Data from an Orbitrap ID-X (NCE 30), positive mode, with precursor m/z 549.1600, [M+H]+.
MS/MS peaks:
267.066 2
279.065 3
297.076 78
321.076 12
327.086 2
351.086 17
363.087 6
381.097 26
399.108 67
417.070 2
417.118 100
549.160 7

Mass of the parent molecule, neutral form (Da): 548.1530
Assign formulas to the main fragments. 417.118 C21H21O9+, 399.108 C21H19O8+, 297.076 C17H13O5+
Q: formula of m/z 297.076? C17H13O5+
Annotated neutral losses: C5H8O4 (an anhydropentose) to 417.118
What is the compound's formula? C26H28O13
Unsaturation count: 13
Based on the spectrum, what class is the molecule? Phenylpropanoids and polyketides / Isoflavonoids
Natural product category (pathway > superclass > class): Shikimates and Phenylpropanoids / Isoflavonoids
Moieties: phenol, alcohol, glycoside, benzene ring
Which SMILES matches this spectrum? O=c1c(-c2ccc(O)cc2)coc2c(C3OC(COC4OCC(O)C(O)C4O)C(O)C(O)C3O)c(O)ccc12
Name: Puerarin 6''-O-xyloside
Occurs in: Pueraria montana
